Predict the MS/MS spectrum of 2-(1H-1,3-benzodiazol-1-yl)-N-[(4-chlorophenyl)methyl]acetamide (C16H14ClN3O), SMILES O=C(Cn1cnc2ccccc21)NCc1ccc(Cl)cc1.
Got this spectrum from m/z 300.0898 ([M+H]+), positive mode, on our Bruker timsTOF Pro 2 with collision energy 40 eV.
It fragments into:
119.061|100% / 125.016|80% / 131.061|15% / 132.068|10% / 300.089|7% / 159.056|5% /
141.011|3% / 92.050|2%
